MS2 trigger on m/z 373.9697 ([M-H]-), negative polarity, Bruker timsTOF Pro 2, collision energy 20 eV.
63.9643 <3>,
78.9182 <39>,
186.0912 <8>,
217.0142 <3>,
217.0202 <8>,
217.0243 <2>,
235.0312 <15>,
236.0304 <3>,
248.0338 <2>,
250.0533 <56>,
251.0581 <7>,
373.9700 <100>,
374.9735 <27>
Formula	C13H14BrNO5S
Fragments	250.0533 C12H12NO3S-, 235.0312 C11H9NO3S-, 78.9182 Br-
Smiles	CS(=O)(=O)c1cc(C(=O)N2CCCC2C(=O)O)ccc1Br
